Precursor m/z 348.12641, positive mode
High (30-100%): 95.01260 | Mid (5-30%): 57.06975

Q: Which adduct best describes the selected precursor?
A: [M+H]+
Q: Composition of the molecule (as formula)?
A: C18H21NO4S
Q: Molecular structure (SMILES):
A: CC(C)(C)C1CCc2c(sc(NC(=O)c3ccco3)c2C(=O)O)C1
Q: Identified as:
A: CaCCinh-A01
Q: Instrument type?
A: Orbitrap ID-X
Q: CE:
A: NCE 60%
